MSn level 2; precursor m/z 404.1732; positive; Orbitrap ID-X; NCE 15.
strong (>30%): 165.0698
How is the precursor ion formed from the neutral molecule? [M+H]+
What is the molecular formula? C22H21N5O3
Give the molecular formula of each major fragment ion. 165.0698 C13H9+
Functional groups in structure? amide; tertiary amine; benzene ring; piperazine; pyrimidine
Annotated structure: Nc1c(C(=O)N2CCN(C3c4ccccc4-c4ccccc43)CC2)[nH]c(=O)[nH]c1=O
